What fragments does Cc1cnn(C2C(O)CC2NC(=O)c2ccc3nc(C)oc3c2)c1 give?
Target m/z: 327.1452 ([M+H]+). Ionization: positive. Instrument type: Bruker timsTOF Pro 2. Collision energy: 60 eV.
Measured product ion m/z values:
77.039	39	C6H5+
104.050	100	C7H6N+
132.045	8	C8H6NO+
160.041	43	C9H6NO2+
